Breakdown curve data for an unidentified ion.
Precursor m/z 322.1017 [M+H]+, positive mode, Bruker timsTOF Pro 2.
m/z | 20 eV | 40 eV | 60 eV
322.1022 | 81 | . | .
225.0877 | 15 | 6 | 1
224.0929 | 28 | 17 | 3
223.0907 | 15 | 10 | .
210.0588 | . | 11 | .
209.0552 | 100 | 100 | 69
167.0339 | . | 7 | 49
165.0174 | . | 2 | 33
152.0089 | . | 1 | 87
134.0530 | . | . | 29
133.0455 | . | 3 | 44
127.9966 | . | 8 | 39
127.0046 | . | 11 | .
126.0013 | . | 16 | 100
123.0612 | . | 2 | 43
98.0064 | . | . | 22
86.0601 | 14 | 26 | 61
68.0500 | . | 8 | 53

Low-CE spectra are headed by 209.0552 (C10H10FN2S+); high-CE spectra are headed by 126.0013 (C5H4NOS+).
{"fragments": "209.0552 C10H10FN2S+; 126.0013 C5H4NOS+; 98.0064 C4H4NS+; 86.0601 C4H8NO+; 68.0500 C4H6N+", "formula": "C15H16FN3O2S", "smiles": "Cc1sc(NC(=O)C2CC(O)CN2)nc1-c1ccc(F)cc1"}
